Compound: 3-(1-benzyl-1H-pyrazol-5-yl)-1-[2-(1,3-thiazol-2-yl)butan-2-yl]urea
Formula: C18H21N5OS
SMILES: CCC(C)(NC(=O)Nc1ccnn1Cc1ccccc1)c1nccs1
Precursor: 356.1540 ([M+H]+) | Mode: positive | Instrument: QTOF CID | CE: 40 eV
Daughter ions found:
91.055=0.51;98.006=0.10;112.022=0.02
125.030=0.04;140.053=1.00;174.103=0.03
200.083=0.03
Collision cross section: 175.3
